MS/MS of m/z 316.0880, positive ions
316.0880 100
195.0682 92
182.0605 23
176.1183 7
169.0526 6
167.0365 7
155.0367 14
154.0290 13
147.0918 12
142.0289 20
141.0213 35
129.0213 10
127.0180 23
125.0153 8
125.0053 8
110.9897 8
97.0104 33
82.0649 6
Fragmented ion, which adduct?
[M+H]+
Which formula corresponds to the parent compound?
C13H18ClN3O2S
Identified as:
N-[1-(3-chloropyridin-4-yl)piperidin-3-yl]cyclopropanesulfonamide
Please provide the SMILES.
N(C1CCCN(c2ccncc2Cl)C1)S(=O)(=O)C1CC1
MS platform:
Orbitrap ID-X
Which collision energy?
NCE 45
